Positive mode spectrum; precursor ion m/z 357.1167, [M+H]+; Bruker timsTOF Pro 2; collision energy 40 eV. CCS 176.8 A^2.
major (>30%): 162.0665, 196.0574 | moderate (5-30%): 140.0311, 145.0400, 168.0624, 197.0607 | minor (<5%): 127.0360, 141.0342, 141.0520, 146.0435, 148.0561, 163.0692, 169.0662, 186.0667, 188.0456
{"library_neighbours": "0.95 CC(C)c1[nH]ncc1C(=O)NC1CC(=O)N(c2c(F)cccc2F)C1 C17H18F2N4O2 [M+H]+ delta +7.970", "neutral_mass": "356.1085", "formula": "C18H14F2N4O2", "smiles": "O=C1CC(Nc2nc3ccccc3c(=O)[nH]2)CN1c1c(F)cccc1F"}
